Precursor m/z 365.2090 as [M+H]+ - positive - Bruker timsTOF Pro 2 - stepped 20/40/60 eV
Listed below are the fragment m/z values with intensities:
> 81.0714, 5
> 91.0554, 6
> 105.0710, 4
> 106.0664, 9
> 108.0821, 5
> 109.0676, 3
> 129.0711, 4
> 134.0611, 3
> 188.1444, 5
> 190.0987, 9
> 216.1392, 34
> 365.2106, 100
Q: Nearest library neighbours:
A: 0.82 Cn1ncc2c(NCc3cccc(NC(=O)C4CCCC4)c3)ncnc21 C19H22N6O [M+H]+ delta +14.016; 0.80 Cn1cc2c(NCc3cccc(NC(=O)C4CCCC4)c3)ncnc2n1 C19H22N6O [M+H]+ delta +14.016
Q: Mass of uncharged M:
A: 364.2012
Q: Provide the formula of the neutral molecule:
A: C20H24N6O
Q: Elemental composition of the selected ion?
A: C20H25N6O+
Q: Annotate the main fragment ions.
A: 216.1392 C14H18NO+, 188.1444 C13H18N+, 134.0611 C8H8NO+, 109.0676 C7H9O+, 108.0821 C7H10N+, 106.0664 C7H8N+, 91.0554 C7H7+, 81.0714 C6H9+
Q: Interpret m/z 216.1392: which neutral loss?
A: C6H7N5
Q: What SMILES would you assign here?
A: Cn1ncc2c(NCc3cccc(NC(=O)C4CCCCC4)c3)ncnc21
